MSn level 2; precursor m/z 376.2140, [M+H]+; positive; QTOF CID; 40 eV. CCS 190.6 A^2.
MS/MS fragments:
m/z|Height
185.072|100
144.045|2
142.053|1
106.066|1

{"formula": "C22H25N5O", "fragments": "185.072 C11H9N2O+", "smiles": "c1(C(C)N2CCN(C(=O)c3cn(C)nc3-c3ccccc3)CC2)ccccn1"}
